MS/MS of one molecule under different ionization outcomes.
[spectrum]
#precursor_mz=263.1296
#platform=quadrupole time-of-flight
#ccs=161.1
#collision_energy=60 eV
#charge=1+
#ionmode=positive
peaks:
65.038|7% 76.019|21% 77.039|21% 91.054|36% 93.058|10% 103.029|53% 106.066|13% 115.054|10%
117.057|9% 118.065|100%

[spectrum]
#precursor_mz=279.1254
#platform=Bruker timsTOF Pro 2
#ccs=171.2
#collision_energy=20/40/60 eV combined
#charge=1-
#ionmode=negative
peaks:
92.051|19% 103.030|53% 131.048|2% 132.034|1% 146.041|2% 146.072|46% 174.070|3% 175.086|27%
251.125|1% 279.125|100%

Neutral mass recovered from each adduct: 280.1329 from 263.1296 as [M+H-H2O]+, 280.1327 from 279.1254 as [M-H]-.
Formula	C16H16N4O
Fragments	from the [M+H-H2O]+ precursor, 118.065 C8H8N+, 103.029 C6H3N2+, 91.054 C7H7+, 77.039 C6H5+, 76.019 C5H2N+
Name	5-cyano-N-[1-(phenylamino)propan-2-yl]pyridine-2-carboxamide
Smiles	CC(CNc1ccccc1)NC(=O)c1ccc(C#N)cn1
